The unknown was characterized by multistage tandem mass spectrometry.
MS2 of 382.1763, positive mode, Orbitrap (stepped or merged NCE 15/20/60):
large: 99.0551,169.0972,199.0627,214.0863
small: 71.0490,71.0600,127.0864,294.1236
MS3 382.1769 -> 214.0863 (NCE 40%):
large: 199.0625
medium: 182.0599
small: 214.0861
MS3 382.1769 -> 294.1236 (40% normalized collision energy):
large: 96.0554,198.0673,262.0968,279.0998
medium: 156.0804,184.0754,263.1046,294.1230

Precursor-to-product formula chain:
C21H24N3O4+ -(C8H12N2O2)-> C13H12NO2+
C21H24N3O4+ -(C4H8O2)-> C17H16N3O2+
adduct	[M+H]+
formula	C21H23N3O4
smiles	c1c(NC(=O)CC(C)=NNC(=O)C(C)C)c(OC)cc2c1oc1ccccc12
